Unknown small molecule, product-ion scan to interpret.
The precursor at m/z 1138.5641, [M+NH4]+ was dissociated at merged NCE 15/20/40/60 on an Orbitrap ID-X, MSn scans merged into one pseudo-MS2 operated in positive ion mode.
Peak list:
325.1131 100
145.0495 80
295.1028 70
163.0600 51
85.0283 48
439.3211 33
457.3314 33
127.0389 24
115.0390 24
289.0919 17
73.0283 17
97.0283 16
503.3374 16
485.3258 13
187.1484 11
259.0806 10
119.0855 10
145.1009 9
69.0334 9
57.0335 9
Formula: C53H84O25
Rdbe: 12
Class: Prenol lipids / Terpene glycosides
Groups: carboxylic acid, ester, alcohol, glycoside
Smiles: C12(C)CC(O)C3(C(=O)OC4OC(COC5OC(CO)C(O)C(O)C5O)C(O)C(OC5OC(CO)C(O)C(O)C5O)C4O)CCC(C)(C)CC3C1=CCC1C3(C)CCC(OC4OCC(O)C(O)C4O)C(C)(C(=O)O)C3CCC12C
Name: Saponarioside G
Main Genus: Saponaria
